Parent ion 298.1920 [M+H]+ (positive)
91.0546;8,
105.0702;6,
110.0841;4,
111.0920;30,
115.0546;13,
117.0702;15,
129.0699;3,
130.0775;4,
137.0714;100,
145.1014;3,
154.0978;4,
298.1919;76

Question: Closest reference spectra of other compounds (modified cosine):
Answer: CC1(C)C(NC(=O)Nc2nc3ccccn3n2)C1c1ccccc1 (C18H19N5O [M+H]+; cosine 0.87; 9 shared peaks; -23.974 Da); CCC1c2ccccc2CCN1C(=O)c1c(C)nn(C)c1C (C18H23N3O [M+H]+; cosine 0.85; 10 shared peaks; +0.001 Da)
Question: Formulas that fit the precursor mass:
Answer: C18H23N3O (+2.1 ppm), C16H28NO2P (-3.5 ppm), C10H27N5O3S (+4.2 ppm), C13H23F4N3 (+6.4 ppm), C15H27N3OS (-9.3 ppm); 15 CHNOPSFCl formulas within 10 ppm
Question: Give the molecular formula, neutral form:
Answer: C18H23N3O
Question: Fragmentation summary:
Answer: 137.0714 C7H9N2O+, 117.0702 C9H9+, 111.0920 C6H11N2+
Question: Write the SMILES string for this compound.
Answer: Cc1ccccc1C1(CNC(=O)c2c(C)nn(C)c2C)CC1
Question: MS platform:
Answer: Bruker timsTOF Pro 2
Question: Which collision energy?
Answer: 20/40/60 eV combined
Question: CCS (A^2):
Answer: 177.1
